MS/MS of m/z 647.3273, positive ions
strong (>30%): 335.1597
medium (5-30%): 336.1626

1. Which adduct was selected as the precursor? [2M+Na]+
2. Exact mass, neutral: 312.1699
3. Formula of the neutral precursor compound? C16H20N6O
4. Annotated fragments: 335.1597 C16H20N6NaO+
5. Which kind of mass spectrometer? Bruker timsTOF Pro 2
6. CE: 20 eV
7. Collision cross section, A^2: 253.7
